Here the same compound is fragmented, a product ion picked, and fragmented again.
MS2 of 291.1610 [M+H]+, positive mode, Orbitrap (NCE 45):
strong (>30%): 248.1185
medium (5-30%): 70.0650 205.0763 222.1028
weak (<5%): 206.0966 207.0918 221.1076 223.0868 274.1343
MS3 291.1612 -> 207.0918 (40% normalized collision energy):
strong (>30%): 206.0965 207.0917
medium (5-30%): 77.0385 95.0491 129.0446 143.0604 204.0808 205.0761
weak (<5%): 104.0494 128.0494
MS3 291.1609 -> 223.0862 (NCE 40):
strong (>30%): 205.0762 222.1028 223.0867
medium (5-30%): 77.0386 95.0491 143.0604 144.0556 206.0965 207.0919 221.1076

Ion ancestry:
C18H19N4+ -(C4H8N2)-> C14H11N2+
formula	C18H18N4
smiles	c1ccc(-c2nc(N3CCNCC3)nc3ccccc23)cc1
